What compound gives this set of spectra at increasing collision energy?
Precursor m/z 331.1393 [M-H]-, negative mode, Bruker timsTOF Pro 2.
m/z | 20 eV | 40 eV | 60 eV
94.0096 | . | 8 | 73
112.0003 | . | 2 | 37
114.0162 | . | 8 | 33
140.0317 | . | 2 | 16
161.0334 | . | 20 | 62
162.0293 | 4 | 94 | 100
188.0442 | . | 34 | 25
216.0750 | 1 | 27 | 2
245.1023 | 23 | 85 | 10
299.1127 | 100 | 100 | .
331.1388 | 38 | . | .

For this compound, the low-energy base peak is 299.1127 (C13H14F3N4O-) and the high-energy base peak is 162.0293 (C5H3F3N3-).
1. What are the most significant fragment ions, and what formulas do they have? 299.1127 C13H14F3N4O-; 245.1023 C10H12F3N4-; 216.0750 C9H9F3N3-; 188.0442 C7H5F3N3-; 162.0293 C5H3F3N3-; 161.0334 C6H4F3N2-; 114.0162 C5H2F2N-; 112.0003 C5F2N-
2. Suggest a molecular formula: C14H19F3N4O2
3. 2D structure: COCCC(=O)N1CCC(Nc2ccc(C(F)(F)F)nn2)CC1
